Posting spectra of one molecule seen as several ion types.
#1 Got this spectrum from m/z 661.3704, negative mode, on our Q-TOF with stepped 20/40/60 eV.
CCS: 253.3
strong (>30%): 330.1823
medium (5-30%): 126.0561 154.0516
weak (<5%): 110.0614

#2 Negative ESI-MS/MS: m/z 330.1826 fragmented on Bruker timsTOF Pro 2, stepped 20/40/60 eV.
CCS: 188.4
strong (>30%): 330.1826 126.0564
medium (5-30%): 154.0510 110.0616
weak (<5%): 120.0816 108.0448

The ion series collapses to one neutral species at 331.1888 from 661.3704 as [2M-H]-; 331.1899 from 330.1826 as [M-H]-.
Formula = C18H25N3O3
Fragments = from the [2M-H]- precursor, 330.1823 C18H24N3O3-, 154.0516 C7H8NO3-, 126.0561 C6H8NO2-
Smiles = Cc1cccc(N2CCN(C(=O)CN3CCCC3C(=O)O)CC2)c1
